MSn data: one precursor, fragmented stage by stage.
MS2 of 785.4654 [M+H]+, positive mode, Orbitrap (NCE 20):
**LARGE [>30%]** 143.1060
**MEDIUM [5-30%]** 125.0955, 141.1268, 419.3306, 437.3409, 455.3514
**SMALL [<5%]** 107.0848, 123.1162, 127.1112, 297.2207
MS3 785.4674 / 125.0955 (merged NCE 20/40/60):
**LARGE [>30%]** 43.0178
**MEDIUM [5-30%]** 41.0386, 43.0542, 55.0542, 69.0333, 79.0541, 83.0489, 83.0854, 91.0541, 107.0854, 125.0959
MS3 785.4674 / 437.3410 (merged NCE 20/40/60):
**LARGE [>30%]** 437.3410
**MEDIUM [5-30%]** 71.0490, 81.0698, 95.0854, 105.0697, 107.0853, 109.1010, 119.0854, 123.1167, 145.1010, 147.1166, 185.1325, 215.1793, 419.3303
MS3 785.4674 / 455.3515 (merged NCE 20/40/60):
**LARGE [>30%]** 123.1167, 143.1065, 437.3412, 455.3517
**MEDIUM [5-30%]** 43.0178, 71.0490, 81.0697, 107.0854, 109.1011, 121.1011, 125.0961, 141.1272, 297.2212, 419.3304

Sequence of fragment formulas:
C41H69O14+, minus C33H56O13 gives C8H13O+
C41H69O14+, minus C11H24O12 gives C30H45O2+
C41H69O14+, minus C11H22O11 gives C30H47O3+
Based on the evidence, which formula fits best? C41H68O14
Assign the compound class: Steroidal glycosides
Structure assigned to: Astragaloside IV
Q: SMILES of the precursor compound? CC(C)(O)C1CCC(C)(C2C(O)CC3(C)C4CC(OC5OC(CO)C(O)C(O)C5O)C5C(C)(C)C(OC6OCC(O)C(O)C6O)CCC56CC46CCC23C)O1
